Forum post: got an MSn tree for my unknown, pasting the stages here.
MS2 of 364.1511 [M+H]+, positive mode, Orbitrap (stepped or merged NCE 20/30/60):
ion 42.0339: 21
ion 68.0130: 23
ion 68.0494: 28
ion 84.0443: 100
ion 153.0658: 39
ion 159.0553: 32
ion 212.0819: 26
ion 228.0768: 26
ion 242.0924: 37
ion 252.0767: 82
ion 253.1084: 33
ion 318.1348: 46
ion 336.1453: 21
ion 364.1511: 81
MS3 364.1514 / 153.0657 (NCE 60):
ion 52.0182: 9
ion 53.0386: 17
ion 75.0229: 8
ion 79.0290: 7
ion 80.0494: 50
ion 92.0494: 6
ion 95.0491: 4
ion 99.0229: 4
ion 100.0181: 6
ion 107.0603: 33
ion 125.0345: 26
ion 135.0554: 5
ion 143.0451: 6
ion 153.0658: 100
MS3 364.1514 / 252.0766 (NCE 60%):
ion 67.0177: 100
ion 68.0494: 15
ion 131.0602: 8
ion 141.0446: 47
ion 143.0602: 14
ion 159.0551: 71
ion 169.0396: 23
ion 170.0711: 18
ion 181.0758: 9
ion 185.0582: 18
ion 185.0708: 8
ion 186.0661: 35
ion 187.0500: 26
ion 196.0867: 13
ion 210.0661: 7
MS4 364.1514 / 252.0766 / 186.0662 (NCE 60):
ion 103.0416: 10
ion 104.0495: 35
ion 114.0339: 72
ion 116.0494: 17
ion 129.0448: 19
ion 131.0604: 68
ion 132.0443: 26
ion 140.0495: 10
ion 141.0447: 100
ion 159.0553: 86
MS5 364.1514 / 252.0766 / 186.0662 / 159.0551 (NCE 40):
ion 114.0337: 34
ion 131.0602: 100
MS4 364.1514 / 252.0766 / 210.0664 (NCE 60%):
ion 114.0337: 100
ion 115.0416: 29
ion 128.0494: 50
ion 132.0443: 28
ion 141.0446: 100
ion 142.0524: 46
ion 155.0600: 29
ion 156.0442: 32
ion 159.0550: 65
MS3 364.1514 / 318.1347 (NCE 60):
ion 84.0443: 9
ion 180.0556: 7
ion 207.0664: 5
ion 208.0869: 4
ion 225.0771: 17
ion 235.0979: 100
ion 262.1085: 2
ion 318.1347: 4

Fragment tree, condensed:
C18H18N7O2+, minus H2N2O gives C18H16N5O+
Suggest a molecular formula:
C18H17N7O2
Canonical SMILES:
Cc1cc(=O)[nH]c(-c2cccc(NC(=O)c3cn(CCCC#N)nn3)c2)n1
